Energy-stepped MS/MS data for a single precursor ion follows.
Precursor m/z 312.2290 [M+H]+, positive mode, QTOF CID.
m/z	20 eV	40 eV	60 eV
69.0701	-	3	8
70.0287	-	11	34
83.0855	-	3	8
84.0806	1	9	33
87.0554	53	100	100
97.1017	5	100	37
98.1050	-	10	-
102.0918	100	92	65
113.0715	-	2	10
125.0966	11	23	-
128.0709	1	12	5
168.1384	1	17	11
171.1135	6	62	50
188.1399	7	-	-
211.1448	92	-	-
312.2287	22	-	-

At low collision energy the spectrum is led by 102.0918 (C5H12NO+); at high energy, 87.0554 (C3H7N2O+) takes over.
- Identify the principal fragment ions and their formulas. 211.1448 C11H19N2O2+; 171.1135 C8H15N2O2+; 168.1384 C10H18NO+; 128.0709 C6H10NO2+; 125.0966 C8H13O+; 102.0918 C5H12NO+; 97.1017 C7H13+; 87.0554 C3H7N2O+
- Formula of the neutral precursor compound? C16H29N3O3
- Translate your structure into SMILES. CC1CN(C(=O)NCCNC(=O)CC2CCCCC2)CCO1
